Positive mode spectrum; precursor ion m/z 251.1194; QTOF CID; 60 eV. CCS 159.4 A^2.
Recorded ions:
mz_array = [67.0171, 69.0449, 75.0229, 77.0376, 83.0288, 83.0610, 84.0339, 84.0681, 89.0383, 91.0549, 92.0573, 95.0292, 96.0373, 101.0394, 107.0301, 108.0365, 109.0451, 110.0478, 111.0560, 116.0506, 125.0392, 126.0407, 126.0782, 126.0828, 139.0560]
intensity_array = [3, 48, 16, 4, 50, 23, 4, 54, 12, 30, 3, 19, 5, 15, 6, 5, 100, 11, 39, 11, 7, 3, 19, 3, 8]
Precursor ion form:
[M+H]+
Empirical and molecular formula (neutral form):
C13H15FN2O2
Candidate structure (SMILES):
Cc1cc(F)ccc1OCc1nnc(C(C)C)o1
